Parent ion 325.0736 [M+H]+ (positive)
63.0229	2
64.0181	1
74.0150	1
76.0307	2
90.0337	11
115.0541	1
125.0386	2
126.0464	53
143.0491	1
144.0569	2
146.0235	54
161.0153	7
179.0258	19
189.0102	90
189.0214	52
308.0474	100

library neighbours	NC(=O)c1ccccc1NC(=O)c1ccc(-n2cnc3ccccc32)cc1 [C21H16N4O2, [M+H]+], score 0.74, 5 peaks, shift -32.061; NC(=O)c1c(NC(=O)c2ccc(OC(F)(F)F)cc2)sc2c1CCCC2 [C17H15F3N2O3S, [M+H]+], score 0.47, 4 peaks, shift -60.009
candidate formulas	C13H18F2O3S2 (-0.7 ppm), C18H13ClN2O2 (-0.7 ppm), C14H14FN2O4P (-3.7 ppm); 43 CHNOPSFCl formulas within 5 ppm
formula	C18H13ClN2O2
fragments	308.0474 C18H11ClNO2+; 189.0102 C11H6ClO+; 146.0235 C8H4NO2+
rdbe	13
name	N-[2-(aminocarbonyl)phenyl]-5-chloro-1-naphthamide
smiles	NC(=O)c1ccccc1NC(=O)c1cccc2c(Cl)cccc12
instrument	Orbitrap ID-X, MSn scans merged into one pseudo-MS2
collision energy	NCE 15/20/40/60 merged
